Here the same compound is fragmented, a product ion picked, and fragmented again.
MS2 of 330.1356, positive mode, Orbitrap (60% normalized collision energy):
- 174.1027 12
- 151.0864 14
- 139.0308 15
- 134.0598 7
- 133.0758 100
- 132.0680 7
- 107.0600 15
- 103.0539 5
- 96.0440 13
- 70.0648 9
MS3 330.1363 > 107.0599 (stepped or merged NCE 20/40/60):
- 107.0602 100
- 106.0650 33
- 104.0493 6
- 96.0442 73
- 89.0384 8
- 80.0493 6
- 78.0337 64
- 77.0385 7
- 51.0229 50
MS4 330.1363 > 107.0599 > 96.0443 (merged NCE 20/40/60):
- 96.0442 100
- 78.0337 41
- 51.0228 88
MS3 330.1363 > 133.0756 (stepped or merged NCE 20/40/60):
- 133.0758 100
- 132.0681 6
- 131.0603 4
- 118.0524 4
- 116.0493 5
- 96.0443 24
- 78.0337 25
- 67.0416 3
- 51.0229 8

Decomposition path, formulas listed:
C18H21ClN3O+ -(C12H14ClNO)-> C6H7N2+
C18H21ClN3O+ -(C10H12ClNO)-> C8H9N2+
Ion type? [M+H]+. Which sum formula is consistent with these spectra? C18H20ClN3O. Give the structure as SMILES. CN(C(=O)CCc1cccc(Cl)c1)C1CN(c2ccccn2)C1.
